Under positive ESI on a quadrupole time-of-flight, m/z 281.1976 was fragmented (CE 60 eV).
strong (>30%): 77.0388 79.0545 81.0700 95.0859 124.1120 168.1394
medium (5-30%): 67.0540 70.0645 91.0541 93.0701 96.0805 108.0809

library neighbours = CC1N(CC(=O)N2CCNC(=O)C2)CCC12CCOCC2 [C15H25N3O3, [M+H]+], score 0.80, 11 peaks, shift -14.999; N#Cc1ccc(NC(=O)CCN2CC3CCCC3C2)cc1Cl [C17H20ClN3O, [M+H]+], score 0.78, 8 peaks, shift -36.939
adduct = [M+H]+
formula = C14H24N4O2
fragments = 124.1120 C8H14N+; 95.0859 C7H11+; 81.0700 C6H9+
groups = tertiary amine, pyrrolidine
smiles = CC1N(Cc2nc(N(C)C)no2)CCC12CCOCC2
